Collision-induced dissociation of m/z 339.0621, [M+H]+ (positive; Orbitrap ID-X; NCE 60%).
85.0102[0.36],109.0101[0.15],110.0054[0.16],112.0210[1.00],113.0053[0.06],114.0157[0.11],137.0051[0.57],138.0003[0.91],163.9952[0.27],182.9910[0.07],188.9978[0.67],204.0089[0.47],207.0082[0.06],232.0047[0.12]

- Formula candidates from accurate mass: C12H13F3N2O4S (0.0 ppm), C18H14N2OS2 (+0.2 ppm), C14H14ClF3O4 (+4.6 ppm); 60 CHNOPSFCl formulas within 5 ppm
- What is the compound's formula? C12H13F3N2O4S
- Interpret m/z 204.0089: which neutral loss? C4H9NO4
- Which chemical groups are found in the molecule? ester, alcohol, urea, thiophene, trifluoromethyl
- SMILES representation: CCOC(=O)C1C(c2cccs2)NC(=O)NC1(O)C(F)(F)F
